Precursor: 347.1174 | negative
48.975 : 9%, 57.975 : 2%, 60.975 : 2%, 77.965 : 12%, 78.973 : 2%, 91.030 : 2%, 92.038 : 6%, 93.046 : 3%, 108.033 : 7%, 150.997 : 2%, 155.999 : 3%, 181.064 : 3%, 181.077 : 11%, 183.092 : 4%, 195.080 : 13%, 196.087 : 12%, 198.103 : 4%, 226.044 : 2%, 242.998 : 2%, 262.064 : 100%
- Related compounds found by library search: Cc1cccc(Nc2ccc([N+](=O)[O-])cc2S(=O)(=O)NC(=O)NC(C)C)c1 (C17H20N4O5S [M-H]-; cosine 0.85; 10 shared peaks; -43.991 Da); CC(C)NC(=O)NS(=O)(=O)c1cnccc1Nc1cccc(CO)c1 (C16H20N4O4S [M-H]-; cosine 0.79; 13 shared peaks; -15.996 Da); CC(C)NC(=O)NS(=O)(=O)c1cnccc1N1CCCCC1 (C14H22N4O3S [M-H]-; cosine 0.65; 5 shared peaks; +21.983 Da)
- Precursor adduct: [M-H]-
- Proposed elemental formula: C16H20N4O3S
- Write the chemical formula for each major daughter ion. 262.064 C12H12N3O2S-; 92.038 C5H4N2-; 77.965 NO2S-; 48.975 HOS-
- What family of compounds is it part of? Organoheterocyclic compounds > Pyridines and derivatives > Pyridinesulfonamides
- Any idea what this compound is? Torasemide
- SMILES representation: Cc1cccc(Nc2ccncc2S(=O)(=O)NC(=O)NC(C)C)c1
- Which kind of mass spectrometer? Orbitrap ID-X, MSn scans merged into one pseudo-MS2
- Collision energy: NCE 15/20/40/60 merged
